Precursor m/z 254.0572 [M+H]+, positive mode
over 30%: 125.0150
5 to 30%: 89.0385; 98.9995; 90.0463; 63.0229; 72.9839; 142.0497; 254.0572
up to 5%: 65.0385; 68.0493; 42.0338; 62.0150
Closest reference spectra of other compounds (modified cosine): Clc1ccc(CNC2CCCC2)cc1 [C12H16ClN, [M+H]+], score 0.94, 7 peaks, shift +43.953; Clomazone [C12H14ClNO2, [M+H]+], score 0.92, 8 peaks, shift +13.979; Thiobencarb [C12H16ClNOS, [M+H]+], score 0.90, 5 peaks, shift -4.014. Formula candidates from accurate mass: C7H13Cl2N5O (+0.8 ppm), C8H10F3N3OS (+1.0 ppm), C11H12NO4P (-1.9 ppm), C12H12ClNO3 (-2.6 ppm), C6H12F4NO3P (+3.3 ppm); 12 CHNOPSFCl formulas within 5 ppm. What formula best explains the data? C12H12ClNO3. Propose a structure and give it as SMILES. c1(CN2CC(C(=O)O)CC2=O)ccccc1Cl. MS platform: Orbitrap ID-X, MSn scans merged into one pseudo-MS2. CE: merged NCE 20/30/40/60.
